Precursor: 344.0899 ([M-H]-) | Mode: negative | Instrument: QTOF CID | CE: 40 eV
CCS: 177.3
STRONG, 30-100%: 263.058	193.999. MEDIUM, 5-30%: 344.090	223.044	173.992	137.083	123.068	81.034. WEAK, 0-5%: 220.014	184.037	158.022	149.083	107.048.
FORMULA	C14H15ClF3N5
RDBE	8
SMILES	FC(F)(F)c1ccc(N2CCN(Cc3nc[nH]n3)CC2)c(Cl)c1
NAME	1-[2-chloro-4-(trifluoromethyl)phenyl]-4-[(1H-1,2,4-triazol-3-yl)methyl]piperazine
